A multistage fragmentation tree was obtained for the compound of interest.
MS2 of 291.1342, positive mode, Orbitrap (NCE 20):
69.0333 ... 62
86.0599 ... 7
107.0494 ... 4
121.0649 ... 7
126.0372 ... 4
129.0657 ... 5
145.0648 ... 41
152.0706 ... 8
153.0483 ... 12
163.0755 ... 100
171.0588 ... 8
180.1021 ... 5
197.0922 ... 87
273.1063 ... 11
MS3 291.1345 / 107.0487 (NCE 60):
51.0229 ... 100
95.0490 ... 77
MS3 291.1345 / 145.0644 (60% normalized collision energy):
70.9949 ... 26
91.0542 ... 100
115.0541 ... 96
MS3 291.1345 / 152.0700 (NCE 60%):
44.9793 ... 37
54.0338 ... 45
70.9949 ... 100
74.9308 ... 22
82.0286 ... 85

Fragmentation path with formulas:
C15H19N2O4+, minus C8H12N2O3 gives C7H7O+
C15H19N2O4+, minus C5H10N2O3 gives C10H9O+
C15H19N2O4+, minus C7H9NO2 gives C8H10NO2+
- Ion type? [M+H]+
- Formula: C15H18N2O4
- Structure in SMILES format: C1(=O)NC(=O)CCC1NC(=O)CCCOc1ccccc1
